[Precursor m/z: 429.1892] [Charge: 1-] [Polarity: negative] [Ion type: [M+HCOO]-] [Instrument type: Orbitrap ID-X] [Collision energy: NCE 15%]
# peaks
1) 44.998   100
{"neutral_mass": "384.1910", "formula": "C19H24N6O3", "smiles": "Cc1c(C2OCCC2NC(=O)c2cc(N3CCNC(=O)C3)ccn2)cnn1C"}
